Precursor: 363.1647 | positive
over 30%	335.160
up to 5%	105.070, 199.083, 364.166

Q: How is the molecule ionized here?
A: [M+Na]+
Q: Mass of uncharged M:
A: 340.1760
Q: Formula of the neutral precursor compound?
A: C16H20N8O
Q: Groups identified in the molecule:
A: amide; alkyne
Q: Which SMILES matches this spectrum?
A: C#CCCC1(CCC(=O)NCc2nnc3ccc(N(C)C)nn23)N=N1
Q: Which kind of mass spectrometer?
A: Bruker timsTOF Pro 2
Q: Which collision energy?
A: 20/40/60 eV combined
Q: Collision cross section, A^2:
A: 184.1
